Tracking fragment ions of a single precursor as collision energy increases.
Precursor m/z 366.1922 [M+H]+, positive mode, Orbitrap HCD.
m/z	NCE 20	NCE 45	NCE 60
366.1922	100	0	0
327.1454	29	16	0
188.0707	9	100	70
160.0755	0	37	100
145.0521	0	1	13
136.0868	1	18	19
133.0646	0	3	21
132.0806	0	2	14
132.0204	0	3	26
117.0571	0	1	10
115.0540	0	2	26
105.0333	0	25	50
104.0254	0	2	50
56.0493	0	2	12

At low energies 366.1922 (C20H24N5O2+) dominates the spectrum; 160.0755 (C10H10NO+) does so at high energies.
{"formula": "C20H23N5O2", "smiles": "O=C(NC1CC1)c1ccc(C(=O)N2CCCN(c3cccnn3)CC2)cc1"}
